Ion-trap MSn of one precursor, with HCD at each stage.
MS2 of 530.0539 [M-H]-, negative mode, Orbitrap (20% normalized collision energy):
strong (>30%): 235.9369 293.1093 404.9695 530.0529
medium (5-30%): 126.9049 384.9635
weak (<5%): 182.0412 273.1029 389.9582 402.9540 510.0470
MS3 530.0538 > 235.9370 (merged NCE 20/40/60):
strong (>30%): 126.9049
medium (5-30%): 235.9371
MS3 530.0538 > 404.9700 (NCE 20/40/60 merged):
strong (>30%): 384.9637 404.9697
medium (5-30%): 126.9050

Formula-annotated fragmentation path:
C21H20F3IN3O2- -(C15H16F2N2O2)-> C6H4FIN-
C21H20F3IN3O2- -(C4H12FNO2)-> C17H8F2IN2-
Question: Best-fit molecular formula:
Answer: C21H21F3IN3O2
Question: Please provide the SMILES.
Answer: O=C(c1ccc(F)c(F)c1Nc1ccc(I)cc1F)N1CC(O)(C2CCCCN2)C1
Question: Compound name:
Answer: Cobimetinib
